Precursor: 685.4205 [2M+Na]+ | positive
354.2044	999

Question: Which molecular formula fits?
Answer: C20H29NO3
Question: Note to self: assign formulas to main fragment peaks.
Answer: 354.2044 C20H29NNaO3+
Question: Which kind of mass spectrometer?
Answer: Bruker timsTOF Pro 2
Question: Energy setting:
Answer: 20/40/60 eV combined
Question: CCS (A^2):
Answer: 267.7
